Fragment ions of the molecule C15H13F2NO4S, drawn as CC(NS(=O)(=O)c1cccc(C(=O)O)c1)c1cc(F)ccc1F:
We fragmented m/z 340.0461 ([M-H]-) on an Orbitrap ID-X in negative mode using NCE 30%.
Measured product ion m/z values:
strong [>30%]: 156.0118 220.0241. medium [5-30%]: 79.9806 113.0203 141.0009 182.0274 296.0556. weak [<5%]: 340.0455.
